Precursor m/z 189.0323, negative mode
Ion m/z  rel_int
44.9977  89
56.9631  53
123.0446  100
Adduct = [M+Cl]-
Candidate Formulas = C8H10O3 (-0.6 ppm), C6H12F2S (+0.8 ppm), C3H11ClN4O (+4.9 ppm)
Formula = C8H10O3
Np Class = Shikimates and Phenylpropanoids; Phenylethanoids (C6-C2); Phenylethanoids
Name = Hydroxytyrosol
Smiles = c1(CCO)ccc(O)c(O)c1
Main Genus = Olea
Instrument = Orbitrap ID-X
Collision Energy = NCE 60%
